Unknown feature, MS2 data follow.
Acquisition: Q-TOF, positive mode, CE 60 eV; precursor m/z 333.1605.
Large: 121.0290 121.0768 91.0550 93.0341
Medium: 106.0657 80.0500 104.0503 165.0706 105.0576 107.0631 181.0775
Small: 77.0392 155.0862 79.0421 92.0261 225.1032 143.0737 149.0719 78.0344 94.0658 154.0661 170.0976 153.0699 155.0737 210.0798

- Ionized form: [M+H]+
- Chemical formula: C21H20N2O2
- Please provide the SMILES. CC(NC(=O)c1cccc(OCc2ccccc2)c1)c1cccnc1
- So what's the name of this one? 3-(benzyloxy)-N-[1-(pyridin-3-yl)ethyl]benzamide
